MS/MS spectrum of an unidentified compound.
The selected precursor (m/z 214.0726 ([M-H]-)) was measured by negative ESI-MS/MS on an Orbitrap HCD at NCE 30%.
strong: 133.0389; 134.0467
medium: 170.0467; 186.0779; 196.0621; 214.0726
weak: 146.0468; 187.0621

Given [M-H]-, one obtains M = 214.0726 + 1.0073 = 215.0799 Da.
A 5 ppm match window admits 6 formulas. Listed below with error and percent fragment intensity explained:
C10H17NS2 -1.7 ppm, 0%
C5H9F4N5 +2.2 ppm, 53%
C9H13NO5 +2.3 ppm, 0%
C6H14FNO6 -3.0 ppm, 16%
C10H9N5O -3.9 ppm, 100%
Only C10H9N5O explains m/z 196.0621, assigning it to C10H6N5-; C5H9F4N5 does not.
The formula C10H9N5O best accounts for the observed fragments, at -3.9 ppm and RDBE 9.
Interpreting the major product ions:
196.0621 C10H6N5-, loss of water (H2O)
186.0779 C9H8N5-, loss of carbon monoxide (CO)
134.0467 C5H4N5-, loss of C5H4O; deprotonated adenine
133.0389 C5H3N5-, loss of C5H5O
This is kinetin (C10H9N5O): c1ccoc1CNc1ncnc2nc[nH]c12
Natural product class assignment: Alkaloids / Pseudoalkaloids / Purine alkaloids
List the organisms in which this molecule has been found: Oryza sativa, Cocos nucifera
